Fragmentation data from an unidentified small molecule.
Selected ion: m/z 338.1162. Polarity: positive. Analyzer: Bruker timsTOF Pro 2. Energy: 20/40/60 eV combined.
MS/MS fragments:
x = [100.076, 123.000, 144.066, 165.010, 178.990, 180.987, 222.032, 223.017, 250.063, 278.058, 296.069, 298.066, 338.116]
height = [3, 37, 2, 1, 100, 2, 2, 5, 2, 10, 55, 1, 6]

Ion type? [M+H]+. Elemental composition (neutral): C17H20ClNO4. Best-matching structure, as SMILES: CC(C)OCC1CN(C(=O)c2oc3ccccc3c2Cl)CCO1.
